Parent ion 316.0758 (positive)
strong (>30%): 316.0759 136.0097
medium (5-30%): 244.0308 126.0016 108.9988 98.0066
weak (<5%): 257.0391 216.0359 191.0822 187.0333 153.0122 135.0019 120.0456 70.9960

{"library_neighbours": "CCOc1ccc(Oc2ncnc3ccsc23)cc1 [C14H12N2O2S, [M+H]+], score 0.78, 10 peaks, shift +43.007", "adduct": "[M+H]+", "neutral_mass": "315.0678", "formula": "C15H13N3O3S", "fragments": "257.0391 C13H9N2O2S+, 244.0308 C12H8N2O2S+, 216.0359 C11H8N2OS+, 136.0097 C6H4N2S+", "smiles": "CNC(=O)COc1ccc(Oc2ncnc3ccsc23)cc1", "instrument": "Bruker timsTOF Pro 2", "collision_energy": "20/40/60 eV combined", "ccs": "176.9"}
